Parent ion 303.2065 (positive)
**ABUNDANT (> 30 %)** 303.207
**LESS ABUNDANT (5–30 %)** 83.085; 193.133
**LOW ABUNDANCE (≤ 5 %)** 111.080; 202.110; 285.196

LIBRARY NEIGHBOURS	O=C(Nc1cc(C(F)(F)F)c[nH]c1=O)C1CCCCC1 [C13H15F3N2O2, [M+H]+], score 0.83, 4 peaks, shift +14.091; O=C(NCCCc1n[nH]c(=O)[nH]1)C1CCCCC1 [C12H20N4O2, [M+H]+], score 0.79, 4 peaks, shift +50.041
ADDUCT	[M+H]+
CANDIDATE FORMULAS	C18H26N2O2 (-0.7 ppm), C11H26N8S (-2.9 ppm), C15H27FN2O3 (-4.5 ppm); 7 CHNOPSFCl formulas within 5 ppm
FORMULA	C18H26N2O2
NEUTRAL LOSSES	H2O (water) to 285.196
SMILES	Cc1ccc(N2CCOCC2)c(NC(=O)C2CCCCC2)c1
INSTRUMENT	Orbitrap ID-X
COLLISION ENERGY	NCE 20%
